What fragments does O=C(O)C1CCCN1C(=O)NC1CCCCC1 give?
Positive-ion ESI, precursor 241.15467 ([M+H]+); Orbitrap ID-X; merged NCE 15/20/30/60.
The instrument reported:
Abundant [>30%] at m/z 116.07026 70.06477.
Less abundant [5-30%] at m/z 241.15470 83.08517 55.05398.
